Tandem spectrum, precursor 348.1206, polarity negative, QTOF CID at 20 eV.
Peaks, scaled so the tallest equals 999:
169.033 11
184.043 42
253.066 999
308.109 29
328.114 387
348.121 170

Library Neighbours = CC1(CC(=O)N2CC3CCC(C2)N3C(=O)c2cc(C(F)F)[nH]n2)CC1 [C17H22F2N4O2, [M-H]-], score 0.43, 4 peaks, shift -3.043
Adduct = [M-H]-
Neutral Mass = 349.1272
Formula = C14H21F2N3O3S
Rdbe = 5
Smiles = Cc1ccc(C)c(S(=O)(=O)NCCNC(=O)N(C)CC(F)F)c1
Name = 3-(2,2-difluoroethyl)-1-[2-(2,5-dimethylbenzenesulfonamido)ethyl]-3-methylurea
